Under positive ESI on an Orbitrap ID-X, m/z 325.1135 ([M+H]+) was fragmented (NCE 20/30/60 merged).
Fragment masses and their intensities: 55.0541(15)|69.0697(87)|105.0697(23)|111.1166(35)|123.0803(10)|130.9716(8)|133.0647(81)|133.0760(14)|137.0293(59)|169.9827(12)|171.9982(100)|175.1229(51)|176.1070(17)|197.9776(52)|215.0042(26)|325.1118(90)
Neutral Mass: 324.1063
Formula: C16H21ClN2OS
Rdbe: 7
Smiles: CC1CCCC(NC(=O)c2cc3sc(Cl)cc3n2C)C1C
